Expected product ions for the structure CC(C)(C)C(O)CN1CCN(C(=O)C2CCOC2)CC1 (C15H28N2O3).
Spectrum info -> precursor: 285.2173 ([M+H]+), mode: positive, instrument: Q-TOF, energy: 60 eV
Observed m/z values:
168.1024:165(C9H14NO2+)  138.0920:337(C8H12NO+)  127.0870:156(C6H11N2O+)  113.1078:235(C6H13N2+)  99.0923:999(C5H11N2+)  98.0847:208(C5H10N2+)  98.0606:129(C5H8NO+)  87.0926:123(C4H11N2+)  84.0810:271(C5H10N+)  84.0688:431(C4H8N2+)  83.0613:202(C4H7N2+)  82.0653:176(C5H8N+)  71.0497:100(C4H7O+)  70.0659:658(C4H8N+)  69.0343:186(C4H5O+)  68.0502:85(C4H6N+)
